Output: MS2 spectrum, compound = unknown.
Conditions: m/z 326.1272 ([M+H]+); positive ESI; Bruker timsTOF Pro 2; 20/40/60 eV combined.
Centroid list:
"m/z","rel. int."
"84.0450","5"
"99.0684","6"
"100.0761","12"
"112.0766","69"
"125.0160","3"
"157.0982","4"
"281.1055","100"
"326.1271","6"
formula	C15H20ClN3O3
smiles	N1(CC(=O)NCc2cccc(Cl)c2)CCOC(C)C1C(N)=O
